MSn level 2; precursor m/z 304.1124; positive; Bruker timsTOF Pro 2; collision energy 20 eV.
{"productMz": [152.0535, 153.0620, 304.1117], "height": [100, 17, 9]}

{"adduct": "[M+H]+", "formula": "C15H17N3O2S", "fragments": "153.0620 C8H11NS+, 152.0535 C8H10NS+", "rdbe": "9", "smiles": "CN(Cc1nc2c(s1)CCCC2)C(=O)c1ccc[nH]c1=O"}
